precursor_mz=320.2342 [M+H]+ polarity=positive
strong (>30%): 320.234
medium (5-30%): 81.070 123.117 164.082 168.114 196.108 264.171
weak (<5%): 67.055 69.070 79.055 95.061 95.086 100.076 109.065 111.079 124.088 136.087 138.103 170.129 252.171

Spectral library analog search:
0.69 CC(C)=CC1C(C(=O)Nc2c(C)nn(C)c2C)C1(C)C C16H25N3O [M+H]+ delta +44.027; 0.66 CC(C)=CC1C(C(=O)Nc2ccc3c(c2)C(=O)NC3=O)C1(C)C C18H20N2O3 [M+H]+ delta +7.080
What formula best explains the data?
C18H29N3O2
Annotated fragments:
264.171 C14H22N3O2+; 196.108 C9H14N3O2+; 168.114 C8H14N3O+; 164.082 C8H10N3O+; 123.117 C9H15+; 95.061 C5H7N2+; 81.070 C6H9+; 79.055 C6H7+
Telltale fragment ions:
69.070 = prenyl cation
Can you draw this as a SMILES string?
Cc1c(NC(=O)C2C(C=C(C)C)C2(C)C)c(C)nn1CCOC
Instrument:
Bruker timsTOF Pro 2
CE:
stepped 20/40/60 eV
Collision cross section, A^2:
191.2
